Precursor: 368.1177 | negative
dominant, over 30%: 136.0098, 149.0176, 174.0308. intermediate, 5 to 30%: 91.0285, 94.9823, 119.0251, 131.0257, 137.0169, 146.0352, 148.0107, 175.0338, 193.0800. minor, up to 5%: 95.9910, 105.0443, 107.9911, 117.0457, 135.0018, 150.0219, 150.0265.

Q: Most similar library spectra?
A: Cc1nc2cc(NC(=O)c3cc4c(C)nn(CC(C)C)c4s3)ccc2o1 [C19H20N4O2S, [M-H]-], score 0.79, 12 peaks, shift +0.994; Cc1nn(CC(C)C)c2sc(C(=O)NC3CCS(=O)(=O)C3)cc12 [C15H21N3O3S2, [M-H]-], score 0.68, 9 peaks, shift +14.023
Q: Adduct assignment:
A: [M-H]-
Q: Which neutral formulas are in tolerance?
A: C14H24FNO7S (-2.1 ppm), C10H20F5N5O2S (-2.2 ppm), C18H19N5O2S (-2.6 ppm), C15H22F3NO4S (+7.6 ppm); 91 CHNOPSFCl formulas within 10 ppm
Q: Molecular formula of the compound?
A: C18H19N5O2S
Q: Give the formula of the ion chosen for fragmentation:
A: C18H18N5O2S-
Q: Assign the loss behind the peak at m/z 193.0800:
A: C8H5N3O2
Q: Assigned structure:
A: Cc1nn(CC(C)C)c2sc(C(=O)Nc3ccc4[nH]c(=O)[nH]c4c3)cc12
Q: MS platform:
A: Bruker timsTOF Pro 2
Q: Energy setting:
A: 60 eV
Q: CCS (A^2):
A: 219.8
